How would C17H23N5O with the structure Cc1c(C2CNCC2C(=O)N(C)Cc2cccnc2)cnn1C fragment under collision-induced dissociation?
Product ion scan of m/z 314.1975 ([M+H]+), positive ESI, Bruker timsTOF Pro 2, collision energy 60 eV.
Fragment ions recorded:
109.0765 999 C6H9N2+
94.0655 312 C6H8N+
92.0500 272 C6H6N+
123.0923 237 C7H11N2+
121.0763 186 C7H9N2+
80.0502 168 C5H6N+
138.1032 137 C7H12N3+
150.1028 79 C8H12N3+
107.0605 77 C6H7N2+
135.0921 73 C8H11N2+
95.0607 68 C5H7N2+
97.0767 41 C5H9N2+
Collision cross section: 176.2
